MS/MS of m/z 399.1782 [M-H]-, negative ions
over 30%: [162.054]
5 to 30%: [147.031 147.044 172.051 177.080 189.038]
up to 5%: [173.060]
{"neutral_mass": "400.1859", "candidate_formulas": "C11H25F5N6O4 (-0.7 ppm), C19H24N6O4 (-1.1 ppm), C19H27ClF2N4O (+3.3 ppm), C16H34Cl2N4OS (+6.1 ppm), C15H28N8OS2 (+6.8 ppm); 102 CHNOPSFCl formulas within 10 ppm", "formula": "C19H24N6O4", "fragments": "177.080 C8H9N4O-; 162.054 C9H8NO2-", "smiles": "Cn1c(=O)n(C)c2ccc(NC(=O)CCC(=O)N3CCN4C(=O)CCC4C3)nc21", "instrument": "Bruker timsTOF Pro 2", "collision_energy": "60 eV", "ccs": "210.3"}
